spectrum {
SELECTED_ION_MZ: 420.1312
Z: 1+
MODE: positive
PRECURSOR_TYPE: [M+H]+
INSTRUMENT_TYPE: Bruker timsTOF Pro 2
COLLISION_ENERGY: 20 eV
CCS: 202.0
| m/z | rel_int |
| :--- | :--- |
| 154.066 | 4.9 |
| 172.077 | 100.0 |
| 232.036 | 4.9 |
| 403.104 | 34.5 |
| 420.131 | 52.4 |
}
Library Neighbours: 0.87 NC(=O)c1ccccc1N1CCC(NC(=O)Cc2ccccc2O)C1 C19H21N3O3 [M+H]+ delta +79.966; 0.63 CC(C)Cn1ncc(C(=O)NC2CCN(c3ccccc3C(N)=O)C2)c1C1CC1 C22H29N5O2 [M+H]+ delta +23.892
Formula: C19H19F2N5O2S
Smiles: Cn1nc(C(F)F)c2cc(C(=O)NC3CCN(c4ccccc4C(N)=O)C3)sc21
